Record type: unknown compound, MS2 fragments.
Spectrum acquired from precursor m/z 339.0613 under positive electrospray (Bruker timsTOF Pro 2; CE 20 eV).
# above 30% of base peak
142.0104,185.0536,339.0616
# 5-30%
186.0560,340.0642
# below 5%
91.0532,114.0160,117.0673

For [M+H]+ the neutral molecule weighs 339.0613 - 1.0073 = 338.0540.
Mass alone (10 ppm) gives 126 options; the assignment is C15H12F2N2O3S, error +1.0 ppm, RDBE 10.
Main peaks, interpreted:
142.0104 C6H2F2NO+, loss of C9H11NO2S
114.0160 C5H2F2N+, loss of C10H11NO3S
Structural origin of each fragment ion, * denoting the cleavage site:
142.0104 *C(=O)c1ncc(F)cc1F
114.0160 *c1ncc(F)cc1F
Solution: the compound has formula C15H12F2N2O3S and SMILES O=C(c1ncc(F)cc1F)N1CCS(=O)(=O)c2ccccc2C1.
